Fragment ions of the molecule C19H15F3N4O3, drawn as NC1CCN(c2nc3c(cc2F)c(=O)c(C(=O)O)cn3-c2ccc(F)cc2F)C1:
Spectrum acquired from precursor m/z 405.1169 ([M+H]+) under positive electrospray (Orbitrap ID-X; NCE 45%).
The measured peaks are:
MZ 344.100 | intensity 1.000 | annotation C18H13F3N3O+
MZ 405.117 | intensity 0.468 | annotation C19H16F3N4O3+
MZ 275.043 | intensity 0.398 | annotation C14H6F3N2O+
MZ 324.094 | intensity 0.391 | annotation C18H12F2N3O+
MZ 304.070 | intensity 0.313 | annotation C15H9F3N3O+
MZ 316.069 | intensity 0.176 | annotation C16H9F3N3O+
MZ 293.053 | intensity 0.115 | annotation C14H8F3N2O2+
MZ 342.084 | intensity 0.102 | annotation C18H11F3N3O+
MZ 387.108 | intensity 0.080 | annotation C19H14F3N4O2+
MZ 292.069 | intensity 0.065 | annotation C14H9F3N3O+
MZ 248.032 | intensity 0.058
MZ 68.049 | intensity 0.055 | annotation C4H6N+
